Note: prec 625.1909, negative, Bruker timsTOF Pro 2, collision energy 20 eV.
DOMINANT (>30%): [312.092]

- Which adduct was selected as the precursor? [2M-H]-
- Neutral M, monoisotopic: 313.0984
- Which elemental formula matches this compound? C14H19NO5S
- Formula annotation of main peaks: 312.092 C14H18NO5S-
